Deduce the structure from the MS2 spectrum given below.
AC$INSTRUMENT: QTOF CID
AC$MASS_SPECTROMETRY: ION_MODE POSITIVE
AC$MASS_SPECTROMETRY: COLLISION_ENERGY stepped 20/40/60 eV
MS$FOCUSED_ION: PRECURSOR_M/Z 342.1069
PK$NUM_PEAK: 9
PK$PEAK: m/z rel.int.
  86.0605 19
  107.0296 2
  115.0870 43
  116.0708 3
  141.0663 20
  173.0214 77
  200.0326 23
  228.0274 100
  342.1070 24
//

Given [M+H]+, one obtains M = 342.1069 - 1.0073 = 341.0996 Da.
Mass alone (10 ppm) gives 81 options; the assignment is C15H14F3N3O3, error +2.6 ppm, RDBE 9.
Fragment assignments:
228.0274 C10H5F3NO2+, loss of C5H10N2O
200.0326 C9H5F3NO+, loss of C6H10N2O2
141.0663 C6H9N2O2+, loss of C9H6F3NO
115.0870 C5H11N2O+, loss of C10H4F3NO2
86.0605 C4H8NO+, loss of C11H7F3N2O2
Conclusion: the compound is CNC(=O)C1CN(C(=O)c2cc3ccc(OC(F)(F)F)cc3[nH]2)C1, formula C15H14F3N3O3.
